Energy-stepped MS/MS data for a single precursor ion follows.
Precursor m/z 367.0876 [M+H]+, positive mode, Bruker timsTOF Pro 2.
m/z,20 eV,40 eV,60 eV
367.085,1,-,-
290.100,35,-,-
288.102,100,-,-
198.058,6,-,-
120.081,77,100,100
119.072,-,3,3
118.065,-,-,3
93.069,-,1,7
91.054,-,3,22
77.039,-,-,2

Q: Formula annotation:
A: C17H19ClN2O3S
Q: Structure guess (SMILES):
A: Cc1ccc(N(CC(=O)Nc2ccc(Cl)cc2C)S(C)(=O)=O)cc1
